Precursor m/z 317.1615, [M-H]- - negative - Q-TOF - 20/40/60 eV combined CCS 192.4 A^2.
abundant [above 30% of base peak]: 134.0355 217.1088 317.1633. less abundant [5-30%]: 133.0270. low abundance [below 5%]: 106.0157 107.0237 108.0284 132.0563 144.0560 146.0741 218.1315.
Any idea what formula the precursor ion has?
C16H21N4O3-
Neutral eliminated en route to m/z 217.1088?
C5H8O2
Empirical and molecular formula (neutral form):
C16H22N4O3
Groups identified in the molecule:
amide, alcohol, pyridine, piperidine, imidazole
Canonical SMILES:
CC(C)C(O)C(=O)N1CCC(n2c(=O)[nH]c3cccnc32)CC1
